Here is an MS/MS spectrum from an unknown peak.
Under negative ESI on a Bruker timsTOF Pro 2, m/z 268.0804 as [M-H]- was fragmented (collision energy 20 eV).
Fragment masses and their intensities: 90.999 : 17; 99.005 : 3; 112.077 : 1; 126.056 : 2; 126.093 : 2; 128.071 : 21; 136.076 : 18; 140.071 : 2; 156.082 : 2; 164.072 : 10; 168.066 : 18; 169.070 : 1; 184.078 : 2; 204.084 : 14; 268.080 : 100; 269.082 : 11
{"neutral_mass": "269.0875", "formula": "C10H14F3NO4", "groups": "carboxylic acid, amide, piperidine, trifluoromethyl", "smiles": "OC(=O)C1CCCCN1C(=O)COCC(F)(F)F"}
